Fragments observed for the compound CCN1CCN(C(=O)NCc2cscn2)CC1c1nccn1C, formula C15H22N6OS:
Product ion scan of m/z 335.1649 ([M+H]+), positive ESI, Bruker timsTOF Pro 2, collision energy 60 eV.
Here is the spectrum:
s over 30%:
83.0603 [C4H7N2+], 84.0681 [C4H8N2+], 84.0806 [C5H10N+], 98.0060 [C4H4NS+], 111.0920 [C6H11N2+], 113.1075 [C6H13N2+]
m 5 to 30%:
70.9950, 96.0682 [C5H8N2+], 97.0760 [C5H9N2+]
w up to 5%:
141.0122 [C5H5N2OS+]
CCS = 175.1
